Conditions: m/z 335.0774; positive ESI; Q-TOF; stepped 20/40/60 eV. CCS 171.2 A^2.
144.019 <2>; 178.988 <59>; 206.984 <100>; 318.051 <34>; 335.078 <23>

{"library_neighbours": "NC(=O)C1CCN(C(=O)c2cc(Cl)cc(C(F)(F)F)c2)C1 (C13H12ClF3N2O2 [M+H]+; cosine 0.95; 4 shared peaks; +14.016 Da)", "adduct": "[M+H]+", "formula": "C14H14ClF3N2O2", "precursor_ion": "C14H15ClF3N2O2+", "name": "(3S,4S)-1-[4-chloro-3-(trifluoromethyl)benzoyl]-4-methylpyrrolidine-3-carboxamide", "smiles": "C1(C)CN(C(=O)c2ccc(Cl)c(C(F)(F)F)c2)CC1C(N)=O"}
